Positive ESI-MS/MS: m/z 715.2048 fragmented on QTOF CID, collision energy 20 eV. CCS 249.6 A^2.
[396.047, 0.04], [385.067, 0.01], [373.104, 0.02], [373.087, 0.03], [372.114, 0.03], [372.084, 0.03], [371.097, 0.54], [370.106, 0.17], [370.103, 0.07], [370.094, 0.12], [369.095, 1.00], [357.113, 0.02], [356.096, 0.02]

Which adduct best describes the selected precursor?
[2M+Na]+
MolecularFormula:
C18H19ClN2O3
What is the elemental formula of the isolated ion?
C36H38Cl2N4NaO6+
